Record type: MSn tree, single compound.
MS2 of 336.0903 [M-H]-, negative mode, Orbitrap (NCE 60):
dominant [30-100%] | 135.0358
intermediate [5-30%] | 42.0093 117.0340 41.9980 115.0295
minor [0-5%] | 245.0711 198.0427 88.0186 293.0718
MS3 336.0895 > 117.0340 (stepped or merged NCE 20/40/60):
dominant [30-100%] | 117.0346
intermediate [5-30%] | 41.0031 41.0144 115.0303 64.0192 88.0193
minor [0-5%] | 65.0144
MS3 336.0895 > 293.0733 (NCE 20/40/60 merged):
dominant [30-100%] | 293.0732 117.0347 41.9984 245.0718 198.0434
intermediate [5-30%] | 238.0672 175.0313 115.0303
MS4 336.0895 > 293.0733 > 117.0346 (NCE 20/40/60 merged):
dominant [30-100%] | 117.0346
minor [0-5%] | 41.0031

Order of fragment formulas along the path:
C17H11FN5O2- -(C9H6FN5O)-> C8H5O-
What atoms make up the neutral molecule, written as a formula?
C17H12FN5O2
Output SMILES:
O=C(NCc1nnnn1-c1ccc(F)cc1)c1cc2ccccc2o1
